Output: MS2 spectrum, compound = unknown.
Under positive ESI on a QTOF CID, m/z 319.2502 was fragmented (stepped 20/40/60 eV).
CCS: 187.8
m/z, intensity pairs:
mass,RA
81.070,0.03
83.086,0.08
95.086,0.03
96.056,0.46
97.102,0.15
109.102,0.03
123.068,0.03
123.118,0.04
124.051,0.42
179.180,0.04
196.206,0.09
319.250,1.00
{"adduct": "[M+H]+", "precursor_ion": "C18H31N4O+", "formula": "C18H30N4O", "smiles": "O=C(CCc1nnc[nH]1)NCC1(C2CCCCC2)CCCCC1"}
